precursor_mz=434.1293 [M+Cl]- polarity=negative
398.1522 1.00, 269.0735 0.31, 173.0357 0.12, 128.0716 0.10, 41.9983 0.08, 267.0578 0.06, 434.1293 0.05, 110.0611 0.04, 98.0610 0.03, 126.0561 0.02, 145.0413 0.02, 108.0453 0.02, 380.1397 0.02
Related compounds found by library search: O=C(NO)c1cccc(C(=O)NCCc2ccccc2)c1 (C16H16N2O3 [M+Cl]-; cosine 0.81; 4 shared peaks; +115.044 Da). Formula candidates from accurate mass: C21H28ClF2NS (0.0 ppm), C12H25N5O10 (-0.6 ppm), C21H22FN3O4 (+1.2 ppm), C18H27Cl2N5O (+1.6 ppm), C24H21N3O3 (+4.0 ppm); 57 CHNOPSFCl formulas within 5 ppm. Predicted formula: C21H22FN3O4. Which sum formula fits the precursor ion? C21H22ClFN3O4-. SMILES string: O=C(NCC1(C(N)=O)CCOCC1)c1cccc(NC(=O)c2ccc(F)cc2)c1. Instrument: Orbitrap ID-X. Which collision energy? stepped or merged NCE 20/30/60.
